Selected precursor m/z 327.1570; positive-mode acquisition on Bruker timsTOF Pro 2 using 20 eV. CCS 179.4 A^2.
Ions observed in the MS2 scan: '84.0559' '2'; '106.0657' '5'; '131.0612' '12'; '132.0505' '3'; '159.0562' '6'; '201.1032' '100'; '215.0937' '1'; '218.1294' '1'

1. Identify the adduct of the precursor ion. [M+H]+
2. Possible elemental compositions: C16H18N6O2 (+1.8 ppm), C16H26N2OS2 (+3.3 ppm), C18H24F2OS (-5.7 ppm); 47 CHNOPSFCl formulas within 10 ppm
3. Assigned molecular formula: C16H18N6O2
4. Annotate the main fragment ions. 201.1032 C12H13N2O+, 159.0562 C9H7N2O+, 131.0612 C8H7N2+
5. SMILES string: N(C(=O)NC(c1ccccc1)c1noc(CCC)n1)c1cn[nH]c1
